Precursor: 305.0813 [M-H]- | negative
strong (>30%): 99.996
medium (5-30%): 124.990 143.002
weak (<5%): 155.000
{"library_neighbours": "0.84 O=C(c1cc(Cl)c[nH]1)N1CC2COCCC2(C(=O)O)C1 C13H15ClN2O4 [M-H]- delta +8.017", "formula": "C14H15ClN4O2", "groups": "amide; pyridine; aryl chloride", "name": "3-[(4-chloro-1H-pyrrol-2-yl)formamido]-N-[(pyridin-2-yl)methyl]propanamide", "smiles": "O=C(CCNC(=O)c1cc(Cl)c[nH]1)NCc1ccccn1", "instrument": "Bruker timsTOF Pro 2", "collision_energy": "60 eV", "ccs": "167.0"}
